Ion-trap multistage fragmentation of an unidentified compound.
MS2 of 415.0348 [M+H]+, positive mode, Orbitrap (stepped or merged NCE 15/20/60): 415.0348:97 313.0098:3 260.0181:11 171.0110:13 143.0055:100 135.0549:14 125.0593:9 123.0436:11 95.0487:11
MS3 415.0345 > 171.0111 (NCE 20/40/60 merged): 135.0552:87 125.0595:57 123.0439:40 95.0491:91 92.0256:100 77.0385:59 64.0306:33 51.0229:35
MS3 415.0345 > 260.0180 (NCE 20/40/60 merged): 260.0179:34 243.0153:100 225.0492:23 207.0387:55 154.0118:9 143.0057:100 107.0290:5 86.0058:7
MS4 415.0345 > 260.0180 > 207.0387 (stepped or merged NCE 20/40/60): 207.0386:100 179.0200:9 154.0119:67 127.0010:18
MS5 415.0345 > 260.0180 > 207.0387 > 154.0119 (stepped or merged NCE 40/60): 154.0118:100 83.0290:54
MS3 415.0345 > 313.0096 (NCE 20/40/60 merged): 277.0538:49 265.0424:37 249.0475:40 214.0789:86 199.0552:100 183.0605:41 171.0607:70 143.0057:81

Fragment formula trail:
C17H17ClFN2O3S2+ -(C10H10ClFN2S)-> C7H7O3S+
1. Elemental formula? C17H16ClFN2O3S2
2. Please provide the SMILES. COc1ccc(S(=O)(=O)N2CCN=C2SCc2c(F)cccc2Cl)cc1
